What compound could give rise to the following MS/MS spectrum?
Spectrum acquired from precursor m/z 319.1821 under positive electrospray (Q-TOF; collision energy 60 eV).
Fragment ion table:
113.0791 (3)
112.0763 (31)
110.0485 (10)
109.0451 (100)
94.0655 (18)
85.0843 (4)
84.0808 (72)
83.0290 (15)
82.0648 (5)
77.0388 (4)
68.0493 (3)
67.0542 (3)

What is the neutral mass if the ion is [M+H]+? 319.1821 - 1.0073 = 318.1748 Da.
Accurate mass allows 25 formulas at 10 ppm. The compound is C18H23FN2O2 (+1.5 ppm, 8 rings plus double bonds).
Product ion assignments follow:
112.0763 C6H10NO+, loss of C12H14FNO
109.0451 C7H6F+, loss of C11H18N2O2; fluorobenzyl
94.0655 C6H8N+, loss of C12H16FNO2
84.0808 C5H10N+, loss of C13H14FNO2; tetrahydropyridinium (piperidine type)
82.0648 C5H8N+, loss of C13H16FNO2
77.0388 C6H5+, loss of C12H19FN2O2; phenyl
68.0493 C4H6N+, loss of C14H18FNO2
67.0542 C5H7+, loss of C13H17FN2O2
Our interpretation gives 1-acetyl-N-cyclopropyl-N-[(3-fluorophenyl)methyl]piperidine-4-carboxamide (C18H23FN2O2): CC(=O)N1CCC(C(=O)N(Cc2cccc(F)c2)C2CC2)CC1
Similar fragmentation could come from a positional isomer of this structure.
